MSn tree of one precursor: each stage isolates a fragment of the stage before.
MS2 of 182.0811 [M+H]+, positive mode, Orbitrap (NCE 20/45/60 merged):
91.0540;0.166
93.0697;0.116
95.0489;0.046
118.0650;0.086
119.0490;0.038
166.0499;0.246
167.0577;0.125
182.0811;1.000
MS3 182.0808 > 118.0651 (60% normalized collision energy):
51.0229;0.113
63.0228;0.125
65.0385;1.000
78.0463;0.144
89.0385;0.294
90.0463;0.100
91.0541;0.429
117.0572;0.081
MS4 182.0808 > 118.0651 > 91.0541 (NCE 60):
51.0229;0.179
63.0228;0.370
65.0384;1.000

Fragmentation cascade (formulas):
C9H12NO3+ -(CH4O3)-> C8H8N+ -(CHN)-> C7H7+
1. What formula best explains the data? C9H11NO3
2. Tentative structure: CC(C)c1cc(C(=O)O)cc(=O)[nH]1
